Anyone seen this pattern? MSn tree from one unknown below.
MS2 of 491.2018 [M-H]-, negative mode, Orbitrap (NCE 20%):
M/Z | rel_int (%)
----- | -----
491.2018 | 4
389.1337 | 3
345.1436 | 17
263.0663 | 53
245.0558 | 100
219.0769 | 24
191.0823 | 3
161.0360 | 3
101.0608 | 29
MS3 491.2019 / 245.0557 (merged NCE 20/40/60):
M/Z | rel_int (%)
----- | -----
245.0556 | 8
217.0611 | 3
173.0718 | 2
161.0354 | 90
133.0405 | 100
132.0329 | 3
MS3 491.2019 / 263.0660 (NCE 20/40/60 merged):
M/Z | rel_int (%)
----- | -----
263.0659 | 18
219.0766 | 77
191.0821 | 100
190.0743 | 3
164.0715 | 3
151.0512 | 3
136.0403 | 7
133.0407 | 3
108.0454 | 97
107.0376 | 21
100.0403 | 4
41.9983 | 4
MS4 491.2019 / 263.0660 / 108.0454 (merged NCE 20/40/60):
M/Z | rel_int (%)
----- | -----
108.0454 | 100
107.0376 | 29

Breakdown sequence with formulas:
C24H31N2O9-, minus C12H22O5 gives C12H9N2O4-
C24H31N2O9-, minus C12H20O4 gives C12H11N2O5-, minus C6H5NO4 gives C6H6NO-
- Deduce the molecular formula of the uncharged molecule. C24H32N2O9
- What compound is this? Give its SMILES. CC=C(NC(=O)c1cccc(NC=O)c1O)C(=O)OC(C)C(OC(=O)C(C)CC)C(CC)C(=O)O
- Name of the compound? 2-ethyl-4-[(z)-2-[(3-formamido-2-hydroxybenzoyl)amino]but-2-enoyl]oxy-3-(2-methylbutanoyloxy)pentanoic acid
